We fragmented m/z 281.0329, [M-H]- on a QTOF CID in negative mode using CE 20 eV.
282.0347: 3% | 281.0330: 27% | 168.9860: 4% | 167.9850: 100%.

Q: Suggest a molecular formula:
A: C8H9F3N4O2S
Q: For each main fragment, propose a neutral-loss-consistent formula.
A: 167.9850 C3HF3N3S-
Q: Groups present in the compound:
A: alcohol, urea, trifluoromethyl
Q: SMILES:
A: O=C(Nc1nnc(C(F)(F)F)s1)NC1CC(O)C1
Q: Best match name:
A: 3-[(1s,3s)-3-hydroxycyclobutyl]-1-[5-(trifluoromethyl)-1,3,4-thiadiazol-2-yl]urea
